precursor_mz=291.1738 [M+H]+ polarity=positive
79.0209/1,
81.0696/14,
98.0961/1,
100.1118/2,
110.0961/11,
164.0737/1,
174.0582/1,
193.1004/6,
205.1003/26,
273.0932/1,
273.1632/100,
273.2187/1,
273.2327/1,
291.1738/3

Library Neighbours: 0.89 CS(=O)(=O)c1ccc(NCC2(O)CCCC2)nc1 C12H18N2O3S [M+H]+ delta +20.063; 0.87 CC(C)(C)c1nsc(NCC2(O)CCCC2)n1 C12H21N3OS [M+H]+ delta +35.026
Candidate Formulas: C13H26N2O3S (+0.4 ppm), C21H22O (-1.9 ppm), C16H22F4 (+2.6 ppm), C13H24ClFN4 (-2.9 ppm), C8H21F3N6O2 (-4.4 ppm); 8 CHNOPSFCl formulas within 5 ppm
Formula: C13H26N2O3S
Precursor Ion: C13H27N2O3S+
Fragments: 273.1632 C13H25N2O2S+, 205.1003 C8H17N2O2S+, 193.1004 C7H17N2O2S+, 110.0961 C7H12N+, 81.0696 C6H9+
Smiles: CC1CCN(S(=O)(=O)N(C)CC2(O)CCCC2)CC1
Instrument: Orbitrap ID-X
Collision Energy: NCE 15%
